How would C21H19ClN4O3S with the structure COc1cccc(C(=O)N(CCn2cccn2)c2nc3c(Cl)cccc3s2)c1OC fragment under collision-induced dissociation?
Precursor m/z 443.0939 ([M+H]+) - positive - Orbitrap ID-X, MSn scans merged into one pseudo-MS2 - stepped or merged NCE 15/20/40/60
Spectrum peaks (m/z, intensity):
# intense, >30%
122.036 165.055
# moderate, 5-30%
51.023 65.039 66.046 77.039 92.026 95.049 121.028 150.031 443.094
# faint, <5%
50.015 79.054 105.045 107.013 168.042
